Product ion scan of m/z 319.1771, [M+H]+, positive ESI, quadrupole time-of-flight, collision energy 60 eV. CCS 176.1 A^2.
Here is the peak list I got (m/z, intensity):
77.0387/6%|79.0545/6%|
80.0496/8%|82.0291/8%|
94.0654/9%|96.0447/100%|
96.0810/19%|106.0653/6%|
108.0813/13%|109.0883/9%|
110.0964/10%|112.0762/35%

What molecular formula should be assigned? C16H22N4O3. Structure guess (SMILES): Cc1cc(CN2CCCC(O)(Cc3nc(C4CC4)no3)C2)on1.
